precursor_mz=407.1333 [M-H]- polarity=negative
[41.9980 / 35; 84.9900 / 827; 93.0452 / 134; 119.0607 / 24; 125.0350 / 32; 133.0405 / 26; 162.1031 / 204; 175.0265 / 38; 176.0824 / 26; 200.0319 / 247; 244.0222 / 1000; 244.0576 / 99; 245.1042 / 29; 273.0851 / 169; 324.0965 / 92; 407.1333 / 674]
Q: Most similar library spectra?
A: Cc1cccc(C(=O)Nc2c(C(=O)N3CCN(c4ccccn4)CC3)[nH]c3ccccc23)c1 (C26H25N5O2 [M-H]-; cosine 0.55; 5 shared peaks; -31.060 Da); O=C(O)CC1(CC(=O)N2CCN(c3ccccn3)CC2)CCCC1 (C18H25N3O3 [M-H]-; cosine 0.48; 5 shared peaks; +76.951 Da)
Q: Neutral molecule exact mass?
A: 408.1409
Q: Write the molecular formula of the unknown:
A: C19H19F3N4O3
Q: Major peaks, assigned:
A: 244.0222 C10H5F3NO3-; 162.1031 C9H12N3-; 84.9900 CF3O-
Q: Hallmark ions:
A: 41.9980 = cyanate
Q: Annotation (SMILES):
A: O=C(NCC(=O)N1CCN(c2ccccn2)CC1)c1ccc(OC(F)(F)F)cc1
Q: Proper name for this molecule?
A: N-{2-OXO-2-[4-(PYRIDIN-2-YL)PIPERAZIN-1-YL]ETHYL}-4-(TRIFLUOROMETHOXY)BENZAMIDE
Q: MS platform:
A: Orbitrap ID-X
Q: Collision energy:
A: merged NCE 20/30/60
